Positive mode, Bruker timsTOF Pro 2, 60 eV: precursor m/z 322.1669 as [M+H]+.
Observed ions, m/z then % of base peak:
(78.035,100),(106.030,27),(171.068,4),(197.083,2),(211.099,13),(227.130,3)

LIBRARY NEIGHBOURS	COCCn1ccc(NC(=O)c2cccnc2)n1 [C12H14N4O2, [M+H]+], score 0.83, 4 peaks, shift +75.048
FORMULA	C18H19N5O
PRECURSOR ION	C18H20N5O+
GROUPS	amide; pyridine; pyrazole
SMILES	CC(C)(C)c1cc(NC(=O)c2cccnc2)n(-c2ccccn2)n1
